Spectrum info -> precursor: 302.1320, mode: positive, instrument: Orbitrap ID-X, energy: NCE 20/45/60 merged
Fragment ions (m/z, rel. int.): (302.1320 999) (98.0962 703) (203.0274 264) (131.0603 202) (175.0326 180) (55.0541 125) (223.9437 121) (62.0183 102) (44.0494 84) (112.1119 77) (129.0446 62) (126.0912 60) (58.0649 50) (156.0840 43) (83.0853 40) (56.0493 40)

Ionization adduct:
[M+H]+
What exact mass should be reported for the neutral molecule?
301.1249
What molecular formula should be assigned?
C16H19N3OS
Major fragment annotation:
203.0274 C10H7N2OS+; 175.0326 C9H7N2S+; 131.0603 C8H7N2+; 129.0446 C8H5N2+; 112.1119 C7H14N+; 98.0962 C6H12N+; 55.0541 C4H7+; 44.0494 C2H6N+
Give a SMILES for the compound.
O=C(CSc1ncnc2ccccc12)N1CCCCCC1
